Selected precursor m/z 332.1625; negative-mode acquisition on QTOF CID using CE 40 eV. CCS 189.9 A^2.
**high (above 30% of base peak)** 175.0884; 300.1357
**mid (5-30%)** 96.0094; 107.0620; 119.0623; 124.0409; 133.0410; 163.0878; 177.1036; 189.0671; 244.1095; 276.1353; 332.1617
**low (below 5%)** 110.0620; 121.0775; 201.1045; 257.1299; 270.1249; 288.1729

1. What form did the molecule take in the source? [M-H]-
2. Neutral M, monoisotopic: 333.1689
3. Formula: C17H23N3O4
4. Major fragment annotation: 300.1357 C16H18N3O3-, 175.0884 C10H11N2O-, 163.0878 C9H11N2O-
5. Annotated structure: CCC(=O)Nc1cccc(NC(=O)C2CCCN(C(=O)OC)C2)c1
